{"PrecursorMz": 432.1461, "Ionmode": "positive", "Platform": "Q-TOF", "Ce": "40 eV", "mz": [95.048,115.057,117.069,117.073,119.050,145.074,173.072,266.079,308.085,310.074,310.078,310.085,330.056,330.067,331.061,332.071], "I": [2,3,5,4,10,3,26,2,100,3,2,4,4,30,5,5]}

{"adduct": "[M+Na]+", "neutral_mass": "409.1572", "candidate_formulas": "C21H23N5O2S (-0.9 ppm), C29H19N3 (-2.5 ppm), C23H24ClN3O2 (+2.9 ppm), C13H27F3N3O6P (-5.1 ppm), C26H20FN3O (-5.3 ppm); 140 CHNOPSFCl formulas within 10 ppm", "formula": "C21H23N5O2S", "fragments": "330.067 C17H13N3NaOS+, 310.074 C13H13N5NaOS+, 308.085 C17H14N3OS+", "rdbe": "13", "name": "1-(2-{[5-(3-methylphenyl)-4-phenyl-4H-1,2,4-triazol-3-yl]sulfanyl}acetyl)-3-(propan-2-yl)urea", "smiles": "Cc1cccc(-c2nnc(SCC(=O)NC(=O)NC(C)C)n2-c2ccccc2)c1"}
